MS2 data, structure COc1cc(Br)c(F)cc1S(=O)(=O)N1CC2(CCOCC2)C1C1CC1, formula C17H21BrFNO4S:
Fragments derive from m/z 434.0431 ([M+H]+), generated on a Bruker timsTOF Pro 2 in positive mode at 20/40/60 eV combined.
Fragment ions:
strong (>30%): 119.0861 151.1125 172.9396 [C6H3BrF+] 107.0865 266.9135 [C7H5BrFO3S+] 135.0801 [C9H11O+] 105.0706
CCS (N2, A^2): 206.2
